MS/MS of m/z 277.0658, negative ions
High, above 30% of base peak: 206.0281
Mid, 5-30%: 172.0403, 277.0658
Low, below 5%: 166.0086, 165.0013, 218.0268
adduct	[M-H]-
neutral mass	278.0725
formula	C13H14N2O3S
fragments	206.0281 C10H8NO2S-
smiles	CC(=O)NCCc1nc(-c2ccc(O)cc2O)cs1
instrument	Bruker timsTOF Pro 2
collision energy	20 eV
ccs	165.4
